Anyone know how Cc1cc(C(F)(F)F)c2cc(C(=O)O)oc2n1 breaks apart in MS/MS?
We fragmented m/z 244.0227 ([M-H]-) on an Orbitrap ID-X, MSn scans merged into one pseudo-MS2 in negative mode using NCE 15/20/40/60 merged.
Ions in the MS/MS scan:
strong (>30%): 152.0314 [C8H4F2N-] 200.0321 [C9H5F3NO-]
medium (5-30%): 41.9983 50.0034 102.0348 [C7H4N-] 112.0191 [C8H2N-] 132.0253 180.0264 [C9H4F2NO-]
